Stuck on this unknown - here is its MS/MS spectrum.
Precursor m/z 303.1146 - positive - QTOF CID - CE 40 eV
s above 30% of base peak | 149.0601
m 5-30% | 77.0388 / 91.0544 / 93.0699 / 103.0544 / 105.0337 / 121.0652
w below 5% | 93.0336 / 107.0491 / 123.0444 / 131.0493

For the [M+H]+ case the neutral comes to 303.1146 - 1.0073 = 302.1073 Da.
Of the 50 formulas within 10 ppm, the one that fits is C16H15FN2O3 (+2.2 ppm, RDBE 10).
Fragment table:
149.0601 C9H9O2+, loss of C7H7FN2O
105.0337 C7H5O+, loss of C9H11FN2O2
103.0544 C8H7+, loss of C8H9FN2O3
93.0699 C7H9+, loss of C9H7FN2O3
77.0388 C6H5+, loss of C10H11FN2O3; phenyl
Product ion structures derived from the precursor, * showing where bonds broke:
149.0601 *Cc1cccc2c1OCCO2
77.0388 *c1ccccc1*
Compound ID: 1-[(2,3-dihydro-1,4-benzodioxin-5-yl)methyl]-3-(2-fluorophenyl)urea; molecular formula C16H15FN2O3; SMILES O=C(NCc1cccc2c1OCCO2)Nc1ccccc1F
